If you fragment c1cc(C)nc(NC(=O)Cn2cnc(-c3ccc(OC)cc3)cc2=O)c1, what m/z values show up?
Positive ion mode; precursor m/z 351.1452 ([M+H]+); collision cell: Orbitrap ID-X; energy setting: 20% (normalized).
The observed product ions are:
{"mz_array": [109.0758,149.0707,243.0762,351.1445],
 "intensity_array": [890,63,1000,120],
 "annotation": ["C6H9N2+","C8H9N2O+","C13H11N2O3+","C19H19N4O3+"]}
